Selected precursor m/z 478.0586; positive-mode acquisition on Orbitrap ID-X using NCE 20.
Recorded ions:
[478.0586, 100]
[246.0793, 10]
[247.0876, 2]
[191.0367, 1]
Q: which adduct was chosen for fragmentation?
[M+H]+
What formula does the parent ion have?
C19H17ClN5O6S+
Give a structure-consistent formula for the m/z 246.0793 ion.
C13H13ClN3+
Which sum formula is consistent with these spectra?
C19H16ClN5O6S
RDBE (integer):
14
What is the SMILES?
S(=O)(=O)(c1ccc([N+](=O)[O-])cc1[N+](=O)[O-])N1CCN(c2ccnc3cc(Cl)ccc23)CC1
Assigned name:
VR23
